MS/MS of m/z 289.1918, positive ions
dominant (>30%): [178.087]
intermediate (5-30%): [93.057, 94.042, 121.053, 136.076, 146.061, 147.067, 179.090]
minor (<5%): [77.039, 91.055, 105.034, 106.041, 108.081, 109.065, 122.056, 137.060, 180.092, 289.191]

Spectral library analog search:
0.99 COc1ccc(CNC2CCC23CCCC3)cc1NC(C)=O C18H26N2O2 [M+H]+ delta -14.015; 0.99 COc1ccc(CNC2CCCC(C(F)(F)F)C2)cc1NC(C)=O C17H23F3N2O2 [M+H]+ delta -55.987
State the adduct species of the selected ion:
[M+H]+
Exact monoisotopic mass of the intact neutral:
288.1838
Deduce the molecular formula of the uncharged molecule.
C17H24N2O2
What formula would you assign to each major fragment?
178.087 C10H12NO2+, 146.061 C9H8NO+, 136.076 C8H10NO+, 121.053 C7H7NO+, 93.057 C6H7N+
Substructure-indicative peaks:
91.055 = benzyl/tropylium; 77.039 = phenyl
Report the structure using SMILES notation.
c1(CNC2CC3CCC2C3)ccc(OC)c(NC(C)=O)c1
Instrument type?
Bruker timsTOF Pro 2
Collision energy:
stepped 20/40/60 eV
Collision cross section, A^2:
175.3
